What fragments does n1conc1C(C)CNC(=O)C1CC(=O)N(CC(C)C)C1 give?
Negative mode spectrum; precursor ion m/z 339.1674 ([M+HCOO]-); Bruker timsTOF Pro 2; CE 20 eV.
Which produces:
165.067 : 52 <C8H9N2O2-> | 183.115 : 107 <C9H15N2O2-> | 198.123 : 22 | 250.156 : 303 <C13H20N3O2-> | 293.162 : 999 <C14H21N4O3->
